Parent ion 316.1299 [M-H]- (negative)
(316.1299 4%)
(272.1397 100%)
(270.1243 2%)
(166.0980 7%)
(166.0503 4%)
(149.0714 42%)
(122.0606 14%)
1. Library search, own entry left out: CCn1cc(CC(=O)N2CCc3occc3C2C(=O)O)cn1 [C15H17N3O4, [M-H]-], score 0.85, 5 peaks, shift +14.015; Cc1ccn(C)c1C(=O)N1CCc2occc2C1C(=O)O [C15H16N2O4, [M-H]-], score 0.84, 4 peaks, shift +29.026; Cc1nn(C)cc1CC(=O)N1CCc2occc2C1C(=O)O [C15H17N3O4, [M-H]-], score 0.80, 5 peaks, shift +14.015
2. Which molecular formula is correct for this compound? C16H19N3O4
3. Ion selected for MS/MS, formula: C16H18N3O4-
4. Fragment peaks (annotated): 272.1397 C15H18N3O2-, 149.0714 C8H9N2O-, 122.0606 C7H8NO-
5. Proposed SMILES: Cc1nn(C)cc1CCC(=O)N1CCc2occc2C1C(=O)O
6. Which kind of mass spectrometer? Orbitrap ID-X
7. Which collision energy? NCE 20
